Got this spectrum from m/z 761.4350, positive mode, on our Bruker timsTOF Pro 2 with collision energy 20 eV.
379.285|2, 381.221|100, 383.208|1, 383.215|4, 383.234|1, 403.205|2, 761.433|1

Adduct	[2M+H]+
Neutral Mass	380.2134
Formula	C20H32N2O3S
